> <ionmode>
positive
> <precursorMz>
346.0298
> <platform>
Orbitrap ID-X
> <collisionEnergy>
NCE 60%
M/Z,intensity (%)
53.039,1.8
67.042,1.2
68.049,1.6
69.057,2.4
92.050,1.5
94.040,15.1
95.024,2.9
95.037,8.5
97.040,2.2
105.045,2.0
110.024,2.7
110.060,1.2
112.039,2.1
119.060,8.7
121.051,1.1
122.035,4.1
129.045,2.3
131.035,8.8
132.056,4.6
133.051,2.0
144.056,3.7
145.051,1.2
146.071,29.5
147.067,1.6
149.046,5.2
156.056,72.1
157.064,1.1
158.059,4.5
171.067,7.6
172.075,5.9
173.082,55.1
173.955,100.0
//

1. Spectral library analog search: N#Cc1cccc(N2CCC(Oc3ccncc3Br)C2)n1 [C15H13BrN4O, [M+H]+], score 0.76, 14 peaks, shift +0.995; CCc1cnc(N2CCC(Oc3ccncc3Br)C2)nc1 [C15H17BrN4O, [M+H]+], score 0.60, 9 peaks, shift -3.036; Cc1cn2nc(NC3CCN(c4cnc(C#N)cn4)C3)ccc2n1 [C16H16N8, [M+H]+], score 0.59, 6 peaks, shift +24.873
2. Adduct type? [M+H]+
3. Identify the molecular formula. C14H12BrN5O
4. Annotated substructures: nitrile; pyridine; pyrrolidine; aryl bromide
5. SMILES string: N#Cc1nccnc1N1CCC(Oc2ccncc2Br)C1
